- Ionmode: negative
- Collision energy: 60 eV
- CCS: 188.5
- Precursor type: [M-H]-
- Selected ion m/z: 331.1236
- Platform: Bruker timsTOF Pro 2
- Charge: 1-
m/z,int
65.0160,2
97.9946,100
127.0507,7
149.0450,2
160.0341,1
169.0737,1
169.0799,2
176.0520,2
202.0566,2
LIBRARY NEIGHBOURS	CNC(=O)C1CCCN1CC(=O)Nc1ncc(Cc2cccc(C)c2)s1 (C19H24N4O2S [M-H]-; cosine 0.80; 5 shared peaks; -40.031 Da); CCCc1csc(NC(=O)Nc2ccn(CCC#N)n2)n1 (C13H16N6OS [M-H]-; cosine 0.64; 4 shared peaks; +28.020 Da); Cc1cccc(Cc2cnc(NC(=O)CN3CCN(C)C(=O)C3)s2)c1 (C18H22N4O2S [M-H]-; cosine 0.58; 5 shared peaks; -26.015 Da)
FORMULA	C16H20N4O2S
FRAGMENTS	127.0507 C5H7N2O2-; 97.9946 C3H2N2S-
RDBE	9
SMILES	Cc1cccc(Cc2cnc(NC(=O)CN(C)CC(N)=O)s2)c1
NAME	2-{methyl[({5-[(3-methylphenyl)methyl]-1,3-thiazol-2-yl}carbamoyl)methyl]amino}acetamide
